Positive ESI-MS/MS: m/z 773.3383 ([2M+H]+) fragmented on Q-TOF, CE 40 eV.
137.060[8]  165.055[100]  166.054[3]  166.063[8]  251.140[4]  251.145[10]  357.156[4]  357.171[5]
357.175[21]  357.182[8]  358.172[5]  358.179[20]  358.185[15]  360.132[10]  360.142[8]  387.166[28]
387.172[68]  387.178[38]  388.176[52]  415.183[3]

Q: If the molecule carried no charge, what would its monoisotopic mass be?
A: 386.1642
Q: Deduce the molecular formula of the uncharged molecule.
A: C21H23FN2O4
Q: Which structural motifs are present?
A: amide; methoxy; benzene ring; piperazine; aryl fluoride
Q: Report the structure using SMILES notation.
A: COc1cc(OC)cc(C(=O)N2CCN(C(=O)Cc3cccc(F)c3)CC2)c1
